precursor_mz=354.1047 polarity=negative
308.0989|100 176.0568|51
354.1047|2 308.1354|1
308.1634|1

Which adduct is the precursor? [M+HCOO]-. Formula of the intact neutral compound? C12H15N5O5. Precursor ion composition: C13H16N5O7-. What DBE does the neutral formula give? 8. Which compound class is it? Nucleosides, nucleotides, and analogues / Pyrrolopyrimidine nucleosides and nucleotides. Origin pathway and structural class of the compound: Carbohydrates > Nucleosides. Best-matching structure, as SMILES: NC(=O)c1cn(C2OC(CO)C(O)C2O)c2ncnc(N)c12. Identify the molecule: sangivamycin. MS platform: Orbitrap ID-X. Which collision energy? NCE 15.
